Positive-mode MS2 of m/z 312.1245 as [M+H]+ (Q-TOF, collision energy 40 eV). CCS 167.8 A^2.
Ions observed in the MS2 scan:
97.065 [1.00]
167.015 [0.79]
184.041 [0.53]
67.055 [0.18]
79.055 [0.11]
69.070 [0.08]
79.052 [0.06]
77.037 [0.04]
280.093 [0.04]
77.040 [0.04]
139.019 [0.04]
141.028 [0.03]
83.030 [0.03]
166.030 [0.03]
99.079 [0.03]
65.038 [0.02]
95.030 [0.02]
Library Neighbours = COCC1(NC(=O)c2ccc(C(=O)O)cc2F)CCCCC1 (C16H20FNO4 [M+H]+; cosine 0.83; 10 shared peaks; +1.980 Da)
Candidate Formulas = C11H14F5N5 (+0.9 ppm), C15H18FNO5 (+1.0 ppm), C11H23ClN3O3P (+2.1 ppm); 40 CHNOPSFCl formulas within 10 ppm
Formula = C15H18FNO5
Fragments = 184.041 C8H7FNO3+, 167.015 C8H4FO3+, 97.065 C6H9O+, 69.070 C5H9+, 67.055 C5H7+
Rdbe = 7
Groups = carboxylic acid; amide; methoxy; benzene ring; aryl fluoride
Smiles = COCC1(NC(=O)c2ccc(C(=O)O)cc2F)CCOCC1
